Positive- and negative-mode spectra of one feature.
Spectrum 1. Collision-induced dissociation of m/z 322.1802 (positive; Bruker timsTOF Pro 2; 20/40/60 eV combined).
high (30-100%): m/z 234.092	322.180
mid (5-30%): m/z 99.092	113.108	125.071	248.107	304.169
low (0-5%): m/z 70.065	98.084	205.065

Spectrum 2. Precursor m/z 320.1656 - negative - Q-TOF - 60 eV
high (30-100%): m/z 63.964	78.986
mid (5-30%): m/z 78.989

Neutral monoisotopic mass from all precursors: 321.1729 from 322.1802 as [M+H]+; 321.1729 from 320.1656 as [M-H]-.
1. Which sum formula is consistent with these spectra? C13H27N3O4S
2. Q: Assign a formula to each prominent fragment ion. from the [M-H]- precursor, 78.986 CH3O2S-, 63.964 O2S-
3. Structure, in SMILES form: CC(C)(C)C(O)CN1CCN(C(=O)CNS(C)(=O)=O)CC1
